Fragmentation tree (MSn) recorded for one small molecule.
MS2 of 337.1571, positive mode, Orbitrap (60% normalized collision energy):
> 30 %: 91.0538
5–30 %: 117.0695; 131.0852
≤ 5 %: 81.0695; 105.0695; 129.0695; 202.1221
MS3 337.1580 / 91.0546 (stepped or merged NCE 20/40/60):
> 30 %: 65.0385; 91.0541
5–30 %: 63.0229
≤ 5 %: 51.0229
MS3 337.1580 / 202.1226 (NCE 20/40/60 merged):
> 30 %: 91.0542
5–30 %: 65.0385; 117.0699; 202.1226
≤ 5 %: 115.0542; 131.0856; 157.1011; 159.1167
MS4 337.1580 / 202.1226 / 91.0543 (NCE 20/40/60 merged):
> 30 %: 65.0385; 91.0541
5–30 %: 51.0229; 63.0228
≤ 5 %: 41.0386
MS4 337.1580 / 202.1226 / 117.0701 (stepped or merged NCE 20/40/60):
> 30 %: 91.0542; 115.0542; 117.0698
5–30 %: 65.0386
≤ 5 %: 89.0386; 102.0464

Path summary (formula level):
C17H25N2O3S+, minus C10H18N2O3S gives C7H7+
C17H25N2O3S+, minus C4H9NO2S gives C13H16NO+, minus C6H9NO gives C7H7+
C17H25N2O3S+, minus C4H9NO2S gives C13H16NO+, minus C4H7NO gives C9H9+
adduct	[M+H]+
formula	C17H24N2O3S
smiles	C1C(NC(=O)N2CCC(Cc3ccccc3)CC2)CCS1(=O)=O
